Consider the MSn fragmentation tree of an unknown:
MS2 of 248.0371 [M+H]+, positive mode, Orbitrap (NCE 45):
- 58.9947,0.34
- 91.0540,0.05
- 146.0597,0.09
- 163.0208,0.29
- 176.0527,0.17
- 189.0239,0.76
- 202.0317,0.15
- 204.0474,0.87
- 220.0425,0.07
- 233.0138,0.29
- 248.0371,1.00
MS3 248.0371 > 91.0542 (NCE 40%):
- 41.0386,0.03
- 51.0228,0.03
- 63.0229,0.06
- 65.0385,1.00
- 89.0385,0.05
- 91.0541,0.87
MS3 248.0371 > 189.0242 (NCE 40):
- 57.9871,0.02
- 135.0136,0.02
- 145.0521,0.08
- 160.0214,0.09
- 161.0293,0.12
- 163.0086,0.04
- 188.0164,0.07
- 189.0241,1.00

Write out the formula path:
C12H10NO3S+ -(C5H3NO3S)-> C7H7+
C12H10NO3S+ -(C2H3O2)-> C10H7NOS+
Provide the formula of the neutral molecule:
C12H9NO3S
Deduced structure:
O=C(O)c1cnc(-c2ccc3c(c2)CCO3)s1
Compound:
2-(2,3-dihydro-1-benzofuran-5-yl)-1,3-thiazole-5-carboxylic acid
